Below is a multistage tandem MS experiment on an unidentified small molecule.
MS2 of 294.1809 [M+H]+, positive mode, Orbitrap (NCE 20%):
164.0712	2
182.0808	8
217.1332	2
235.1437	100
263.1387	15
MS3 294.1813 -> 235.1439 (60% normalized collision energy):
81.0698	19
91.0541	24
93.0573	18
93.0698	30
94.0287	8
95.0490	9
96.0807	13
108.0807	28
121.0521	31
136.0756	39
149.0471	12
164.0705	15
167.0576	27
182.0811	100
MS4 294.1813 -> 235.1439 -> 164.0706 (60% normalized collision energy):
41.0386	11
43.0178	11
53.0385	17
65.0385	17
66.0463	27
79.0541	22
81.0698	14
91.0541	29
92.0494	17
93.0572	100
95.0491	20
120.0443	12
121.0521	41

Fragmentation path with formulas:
C15H24N3O3+ -(C2H5NO)-> C13H19N2O2+ -(C4H9N)-> C9H10NO2+
Q: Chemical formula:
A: C15H23N3O3
Q: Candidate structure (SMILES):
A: CNC(=O)C(NC(=O)c1ccc(C(C)C)[nH]c1=O)C(C)C
